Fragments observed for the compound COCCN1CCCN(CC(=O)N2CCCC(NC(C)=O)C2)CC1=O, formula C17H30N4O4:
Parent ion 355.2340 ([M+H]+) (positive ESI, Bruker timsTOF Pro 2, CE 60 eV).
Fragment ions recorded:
data = [(70.0652, 22, "C4H8N+"), (72.0806, 17, "C4H10N+"), (80.0497, 10, "C5H6N+"), (82.0649, 24, "C5H8N+"), (84.0438, 5, "C4H6NO+"), (84.0809, 43, "C5H10N+"), (86.0602, 17, "C4H8NO+"), (86.0964, 5, "C5H12N+"), (96.0811, 71, "C6H10N+"), (100.0761, 7, "C5H10NO+"), (102.0916, 100, "C5H12NO+"), (112.0994, 12, "C6H12N2+"), (114.0916, 99, "C6H12NO+"), (126.0916, 24, "C7H12NO+"), (155.1184, 33, "C8H15N2O+"), (157.1349, 6, "C8H17N2O+")]
CCS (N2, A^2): 182.3
